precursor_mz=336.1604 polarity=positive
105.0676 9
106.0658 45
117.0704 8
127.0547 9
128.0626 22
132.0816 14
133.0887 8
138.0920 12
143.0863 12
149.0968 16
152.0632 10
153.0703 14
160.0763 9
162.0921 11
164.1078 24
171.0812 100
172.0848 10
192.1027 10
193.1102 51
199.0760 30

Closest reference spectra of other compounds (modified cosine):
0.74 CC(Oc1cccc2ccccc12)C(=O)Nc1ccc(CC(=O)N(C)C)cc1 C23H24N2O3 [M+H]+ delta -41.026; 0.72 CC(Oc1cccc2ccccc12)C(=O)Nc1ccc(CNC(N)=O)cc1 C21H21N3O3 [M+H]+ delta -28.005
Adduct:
[M+H]+
Which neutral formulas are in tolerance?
C10H24ClF2N5O3 (-1.3 ppm), C21H21NO3 (+2.9 ppm), C15H23F2NO5 (-3.9 ppm), C13H25N3O5S (+4.9 ppm), C11H25N7OS2 (-9.2 ppm); 43 CHNOPSFCl formulas within 10 ppm
Molecular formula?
C21H21NO3
Inferred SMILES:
COCc1ccc(NC(=O)C(C)Oc2cccc3ccccc23)cc1
Which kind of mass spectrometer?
Bruker timsTOF Pro 2
CE:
stepped 20/40/60 eV
CCS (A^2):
184.5
